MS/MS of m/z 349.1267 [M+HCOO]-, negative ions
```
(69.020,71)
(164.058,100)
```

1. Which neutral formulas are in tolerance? C13H16N6O3 (+0.4 ppm), C10H20ClF3N4O (+2.4 ppm), C7H22Cl2N8O (-2.8 ppm), C10H23ClF2N4S (-4.9 ppm); 20 CHNOPSFCl formulas within 5 ppm
2. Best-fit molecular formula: C13H16N6O3
3. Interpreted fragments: 69.020 CHN4-
4. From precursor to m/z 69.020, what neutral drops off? C13H16N2O5
5. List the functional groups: amide; methoxy; benzene ring
6. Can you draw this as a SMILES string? O(C)c1ccc(NC(C)=O)cc1NC(=O)CCn1cnnn1
7. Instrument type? Orbitrap ID-X
8. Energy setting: NCE 60%
